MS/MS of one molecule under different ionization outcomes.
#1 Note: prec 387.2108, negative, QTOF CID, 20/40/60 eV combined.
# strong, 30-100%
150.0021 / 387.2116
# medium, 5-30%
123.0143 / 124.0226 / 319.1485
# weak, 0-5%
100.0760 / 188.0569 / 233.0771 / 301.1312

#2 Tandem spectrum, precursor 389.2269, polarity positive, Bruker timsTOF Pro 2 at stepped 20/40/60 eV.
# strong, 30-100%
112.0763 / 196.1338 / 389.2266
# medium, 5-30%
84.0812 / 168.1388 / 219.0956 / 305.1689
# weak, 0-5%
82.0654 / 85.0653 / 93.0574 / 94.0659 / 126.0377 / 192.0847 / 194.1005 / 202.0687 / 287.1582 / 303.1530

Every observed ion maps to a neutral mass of 388.2181 from 387.2108 as [M-H]-, 388.2196 from 389.2269 as [M+H]+.
- Best-fit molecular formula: C22H32N2O2S
- Write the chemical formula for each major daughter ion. from the [M+H]+ precursor, 305.1689 C17H25N2OS+, 219.0956 C12H15N2S+, 196.1338 C11H18NO2+, 112.0763 C6H10NO+, 84.0812 C5H10N+
- What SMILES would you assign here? CC(C)(C)C(=O)N1CCC(C(=O)Nc2ccccc2SC2CCCC2)CC1
- What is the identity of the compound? N-[2-(cyclopentylsulfanyl)phenyl]-1-(2,2-dimethylpropanoyl)piperidine-4-carboxamide
